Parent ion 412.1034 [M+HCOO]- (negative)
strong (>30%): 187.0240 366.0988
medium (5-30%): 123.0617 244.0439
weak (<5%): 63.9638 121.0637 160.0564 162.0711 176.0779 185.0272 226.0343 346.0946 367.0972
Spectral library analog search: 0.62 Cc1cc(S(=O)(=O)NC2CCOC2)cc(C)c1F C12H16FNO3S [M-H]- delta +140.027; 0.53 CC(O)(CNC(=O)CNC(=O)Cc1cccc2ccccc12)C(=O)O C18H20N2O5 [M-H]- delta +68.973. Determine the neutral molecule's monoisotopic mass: 367.1054. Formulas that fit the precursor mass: C18H19F2NO3S (-0.5 ppm), C12H19ClFN5O5 (-1.8 ppm), C12H19ClF5N3O2 (-9.3 ppm); 111 CHNOPSFCl formulas within 10 ppm. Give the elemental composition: C18H19F2NO3S. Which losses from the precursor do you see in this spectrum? CH2O2 (formic acid from the adduct) to 366.0988. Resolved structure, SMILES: Cc1ccc(CS(=O)(=O)N2CC(O)CC2c2cccc(F)c2)c(F)c1. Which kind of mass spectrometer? Bruker timsTOF Pro 2. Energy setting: 20/40/60 eV combined. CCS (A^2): 189.7.
